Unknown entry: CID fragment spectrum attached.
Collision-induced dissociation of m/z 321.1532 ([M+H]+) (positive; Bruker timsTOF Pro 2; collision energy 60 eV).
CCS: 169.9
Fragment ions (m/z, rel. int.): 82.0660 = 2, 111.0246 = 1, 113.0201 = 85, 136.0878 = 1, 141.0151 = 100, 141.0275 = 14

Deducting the [M+H]+ adduct from the precursor gives 321.1532 - 1.0073 = 320.1459 Da.
Mass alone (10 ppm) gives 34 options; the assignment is C16H18F2N4O, error +3.3 ppm, RDBE 9.
Key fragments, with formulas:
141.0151 C7H3F2O+, loss of C9H16N4
113.0201 C6H3F2+, loss of C10H16N4O
Observed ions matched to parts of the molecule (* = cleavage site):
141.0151 *C(=O)c1cc(F)ccc1F
113.0201 *c1cc(F)ccc1F
The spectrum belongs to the C16H18F2N4O compound CCn1cnnc1C1CCN(C(=O)c2cc(F)ccc2F)CC1.
